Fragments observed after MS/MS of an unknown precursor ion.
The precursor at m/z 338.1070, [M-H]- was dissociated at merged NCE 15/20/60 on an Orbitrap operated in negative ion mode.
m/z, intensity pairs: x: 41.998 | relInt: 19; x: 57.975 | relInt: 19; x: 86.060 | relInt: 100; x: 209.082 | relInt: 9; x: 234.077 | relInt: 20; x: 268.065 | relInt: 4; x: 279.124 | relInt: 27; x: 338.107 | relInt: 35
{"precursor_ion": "C17H16N5OS-", "fragments": "268.065 C13H10N5S-; 209.082 C12H9N4-; 86.060 C4H8NO-; 57.975 CNS-; 41.998 CNO-", "diagnostic_ions": "41.998 = cyanate", "formula": "C17H17N5OS", "groups": "amide; aniline nitrogen; benzene ring", "smiles": "CCCC(=O)NC(=S)Nc1ccc2nn(-c3ccccc3)nc2c1"}
